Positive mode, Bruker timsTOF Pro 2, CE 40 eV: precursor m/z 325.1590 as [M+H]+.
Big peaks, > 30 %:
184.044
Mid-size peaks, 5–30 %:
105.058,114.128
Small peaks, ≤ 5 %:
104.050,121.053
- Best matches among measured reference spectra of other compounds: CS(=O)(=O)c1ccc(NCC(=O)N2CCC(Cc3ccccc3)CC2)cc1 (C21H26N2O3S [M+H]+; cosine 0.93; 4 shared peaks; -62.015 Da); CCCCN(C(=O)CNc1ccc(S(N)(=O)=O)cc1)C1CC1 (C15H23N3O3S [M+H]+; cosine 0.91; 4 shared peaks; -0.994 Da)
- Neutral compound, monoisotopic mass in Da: 324.1508
- What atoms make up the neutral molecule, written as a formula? C16H24N2O3S
- Top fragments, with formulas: 184.044 C8H10NO2S+; 114.128 C7H16N+; 105.058 C7H7N+
- Which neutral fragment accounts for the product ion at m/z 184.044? C8H15NO
- Functional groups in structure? amide; sulfone; aniline nitrogen; benzene ring
- Suggested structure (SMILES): CC1CCCN(C(=O)CNc2ccc(S(C)(=O)=O)cc2)CC1
